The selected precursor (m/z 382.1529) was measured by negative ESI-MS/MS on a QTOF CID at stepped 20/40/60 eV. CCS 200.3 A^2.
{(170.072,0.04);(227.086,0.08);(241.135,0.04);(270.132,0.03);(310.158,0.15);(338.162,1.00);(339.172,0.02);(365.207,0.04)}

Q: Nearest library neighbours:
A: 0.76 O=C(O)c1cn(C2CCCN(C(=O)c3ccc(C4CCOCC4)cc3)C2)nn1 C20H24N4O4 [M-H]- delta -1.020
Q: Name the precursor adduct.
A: [M-H]-
Q: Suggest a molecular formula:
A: C19H21N5O4
Q: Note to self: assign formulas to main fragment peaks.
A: 338.162 C18H20N5O2-; 241.135 C15H17N2O-
Q: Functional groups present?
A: carboxylic acid, amide, lactam, benzene ring, piperidine
Q: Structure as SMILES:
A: O=C(O)c1cn(C2CCCN(C(=O)c3ccc(N4CCCC4=O)cc3)C2)nn1
